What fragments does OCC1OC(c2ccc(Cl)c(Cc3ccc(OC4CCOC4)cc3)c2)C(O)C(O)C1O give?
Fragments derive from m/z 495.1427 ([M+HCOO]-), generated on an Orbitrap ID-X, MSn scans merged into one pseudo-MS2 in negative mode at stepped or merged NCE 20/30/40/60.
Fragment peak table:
| m/z | rel. int. |
|---|---|
| 44.9978 | 100 |
| 59.0133 | 6 |
| 301.0989 | 3 |
| 329.0938 | 3 |
| 343.0726 | 2 |
| 357.0889 | 3 |
| 359.1043 | 8 |
| 371.1043 | 21 |
| 395.1041 | 2 |
| 431.1255 | 2 |
| 449.1359 | 13 |
| 495.1416 | 4 |
